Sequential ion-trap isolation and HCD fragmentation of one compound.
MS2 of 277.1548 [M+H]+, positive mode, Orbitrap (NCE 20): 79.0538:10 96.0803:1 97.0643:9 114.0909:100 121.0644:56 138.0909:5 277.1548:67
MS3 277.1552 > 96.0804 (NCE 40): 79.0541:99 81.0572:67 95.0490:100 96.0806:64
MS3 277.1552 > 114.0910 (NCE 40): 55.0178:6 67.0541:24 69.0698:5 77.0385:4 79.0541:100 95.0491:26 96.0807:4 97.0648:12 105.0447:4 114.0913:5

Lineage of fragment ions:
C15H21N2O3+ -(C9H11NO3)-> C6H10N+
C15H21N2O3+ -(C9H9NO2)-> C6H12NO+
1. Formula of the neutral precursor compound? C15H20N2O3
2. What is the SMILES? C1(NC(=O)NCc2cccc(OC)c2)CC2CCC1O2
